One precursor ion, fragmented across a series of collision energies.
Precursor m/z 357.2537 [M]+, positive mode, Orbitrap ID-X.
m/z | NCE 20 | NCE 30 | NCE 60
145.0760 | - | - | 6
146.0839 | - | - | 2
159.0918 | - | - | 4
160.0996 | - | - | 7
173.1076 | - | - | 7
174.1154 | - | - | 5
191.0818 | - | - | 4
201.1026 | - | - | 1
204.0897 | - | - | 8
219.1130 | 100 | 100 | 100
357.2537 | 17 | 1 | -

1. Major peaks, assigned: 219.1130 C12H15N2O2+
2. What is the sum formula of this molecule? C22H33N2O2+
3. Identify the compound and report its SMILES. CCc1n(CC(=O)OC2CC(C)CCC2C(C)C)c2ccccc2[n+]1C
